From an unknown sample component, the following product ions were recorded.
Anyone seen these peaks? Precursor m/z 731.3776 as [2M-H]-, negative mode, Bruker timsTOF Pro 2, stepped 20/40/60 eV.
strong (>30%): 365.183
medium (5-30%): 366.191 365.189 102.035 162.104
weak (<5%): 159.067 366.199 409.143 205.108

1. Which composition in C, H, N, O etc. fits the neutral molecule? C18H22N8O
2. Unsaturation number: 12
3. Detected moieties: amide, benzene ring
4. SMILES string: C1(NC(=O)Cn2nnc(-c3ccccc3)n2)CCc2nnc(C(C)C)n2C1
